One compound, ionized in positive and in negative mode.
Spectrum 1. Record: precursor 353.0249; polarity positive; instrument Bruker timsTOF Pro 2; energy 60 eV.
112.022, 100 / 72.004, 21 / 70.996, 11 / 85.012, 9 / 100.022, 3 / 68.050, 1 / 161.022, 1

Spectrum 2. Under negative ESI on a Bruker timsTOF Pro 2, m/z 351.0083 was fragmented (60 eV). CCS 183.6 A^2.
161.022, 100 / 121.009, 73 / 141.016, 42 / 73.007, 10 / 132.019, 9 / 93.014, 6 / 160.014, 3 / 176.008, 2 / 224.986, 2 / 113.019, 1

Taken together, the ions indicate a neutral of 352.0176 from 353.0249 as [M+H]+, 352.0156 from 351.0083 as [M-H]-.
1. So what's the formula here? C12H11F3N2O3S2
2. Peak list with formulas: from the [M+H]+ precursor, 112.022 C5H6NS+
3. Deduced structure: Cc1csc(CNS(=O)(=O)c2cc(C(F)(F)F)ccc2O)n1
